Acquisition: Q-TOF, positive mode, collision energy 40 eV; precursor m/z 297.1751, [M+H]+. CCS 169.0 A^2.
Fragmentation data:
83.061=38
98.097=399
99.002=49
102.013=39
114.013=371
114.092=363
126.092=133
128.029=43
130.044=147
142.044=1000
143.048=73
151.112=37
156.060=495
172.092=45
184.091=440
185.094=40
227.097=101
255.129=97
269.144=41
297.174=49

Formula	C14H24N4OS
Smiles	n1nc(CN2CCCCCC2=O)n(CC)c1SCCC
